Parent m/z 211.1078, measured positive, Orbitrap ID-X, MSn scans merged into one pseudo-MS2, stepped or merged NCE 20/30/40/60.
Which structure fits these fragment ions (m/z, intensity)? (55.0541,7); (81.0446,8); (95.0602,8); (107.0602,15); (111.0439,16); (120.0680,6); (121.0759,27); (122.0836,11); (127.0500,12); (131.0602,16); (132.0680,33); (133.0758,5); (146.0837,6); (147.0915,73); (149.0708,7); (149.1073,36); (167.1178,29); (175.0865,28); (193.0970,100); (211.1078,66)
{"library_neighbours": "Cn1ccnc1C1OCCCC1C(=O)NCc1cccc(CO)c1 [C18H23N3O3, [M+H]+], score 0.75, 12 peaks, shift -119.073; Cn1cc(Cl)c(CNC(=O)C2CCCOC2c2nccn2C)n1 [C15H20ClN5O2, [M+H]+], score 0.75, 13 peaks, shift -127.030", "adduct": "[M+H]+", "candidate_formulas": "C10H14N2O3 (+0.4 ppm), C8H16F2N2S (+1.4 ppm), C5H15ClN6O (+4.5 ppm)", "formula": "C10H14N2O3", "fragments": "193.0970 C10H13N2O2+; 175.0865 C10H11N2O+; 167.1178 C9H15N2O+; 149.1073 C9H13N2+; 147.0915 C9H11N2+; 132.0680 C8H8N2+; 131.0602 C8H7N2+; 121.0759 C7H9N2+", "neutral_losses": "H2O (water) to 193.0970; H4O2 (two waters) to 175.0865; CO2 (carbon dioxide) to 167.1178", "groups": "carboxylic acid; imidazole", "smiles": "Cn1ccnc1C1OCCCC1C(=O)O"}
